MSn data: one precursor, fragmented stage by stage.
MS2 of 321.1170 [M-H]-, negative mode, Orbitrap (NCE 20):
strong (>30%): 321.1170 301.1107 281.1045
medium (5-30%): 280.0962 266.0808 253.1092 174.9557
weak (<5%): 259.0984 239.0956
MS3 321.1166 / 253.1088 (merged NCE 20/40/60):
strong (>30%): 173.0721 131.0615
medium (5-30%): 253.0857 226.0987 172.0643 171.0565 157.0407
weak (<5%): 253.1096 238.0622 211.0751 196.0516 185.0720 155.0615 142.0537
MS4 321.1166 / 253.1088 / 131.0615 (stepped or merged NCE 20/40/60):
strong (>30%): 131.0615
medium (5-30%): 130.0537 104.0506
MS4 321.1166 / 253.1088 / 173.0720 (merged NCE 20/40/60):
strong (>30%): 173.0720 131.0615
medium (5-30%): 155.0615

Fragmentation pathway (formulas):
C15H15F2N4O2-, minus CH2F2O gives C14H13N4O-, minus C6H6N2O gives C8H7N2-
C15H15F2N4O2-, minus CH2F2O gives C14H13N4O-, minus C4H4N2 gives C10H9N2O-
{"formula": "C15H16F2N4O2", "smiles": "CC(=O)Nc1cc(C(=O)Nc2cnn(C)c2C(F)F)ccc1C"}
